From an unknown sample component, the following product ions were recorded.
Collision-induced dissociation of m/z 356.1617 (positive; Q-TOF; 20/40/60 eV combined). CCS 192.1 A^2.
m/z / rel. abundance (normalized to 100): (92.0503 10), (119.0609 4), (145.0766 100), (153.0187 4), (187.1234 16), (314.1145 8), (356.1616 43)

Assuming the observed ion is [M+H]+, M is 356.1617 - 1.0073 = 355.1544 Da.
Got 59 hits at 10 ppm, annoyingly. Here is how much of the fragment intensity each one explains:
C12H21N9O2S +1.5 ppm, 97%
C19H21N3O4 +3.4 ppm, 100%
C17H23F2N3OS +4.0 ppm, 100%
C14H22ClN7O2 +5.8 ppm, 97%
C13H22N7O3P +6.3 ppm, 97%
Candidate C19H21N3O4 preferred (+3.4 ppm, RDBE 11); candidates such as C17H23F2N3OS achieve the same coverage only with more heteroatom kinds.
Product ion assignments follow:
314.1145 C16H16N3O4+, loss of propene (C3H6)
187.1234 C12H15N2+, loss of C7H7NO4
153.0187 C7H5O4+, loss of C12H17N3
145.0766 C9H9N2+, loss of C10H13NO4
119.0609 C7H7N2+, loss of C12H15NO4
92.0503 C6H6N+, loss of C13H16N2O4
Likely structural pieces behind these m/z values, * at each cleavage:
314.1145 *n1c(C(C)NC(=O)c2cc(C(=O)OC)co2)nc2ccccc21
187.1234 *C(C)c1nc2ccccc2n1C(C)C
153.0187 *C(=O)c1cc(C(=O)OC)co1
119.0609 *c1nc2ccccc2n1*
The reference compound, COC(=O)c1coc(C(=O)NC(C)c2nc3ccccc3n2C(C)C)c1, has the formula C19H21N3O4.
